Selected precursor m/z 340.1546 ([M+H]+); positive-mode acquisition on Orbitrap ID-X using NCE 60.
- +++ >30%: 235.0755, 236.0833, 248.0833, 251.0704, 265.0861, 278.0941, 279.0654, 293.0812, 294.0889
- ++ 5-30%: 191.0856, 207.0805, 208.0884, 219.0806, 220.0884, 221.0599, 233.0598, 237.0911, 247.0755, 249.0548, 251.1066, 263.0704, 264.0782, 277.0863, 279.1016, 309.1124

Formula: C20H21NO4
Smiles: C1c2c(ccc(OC)c2OC)-c2c3c(cc4c2C1N(C)CC4)OCO3
Name: Crebanine
Reported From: Stephania venosa, Stephania bancroftii, Stephania cephalantha and 6 more
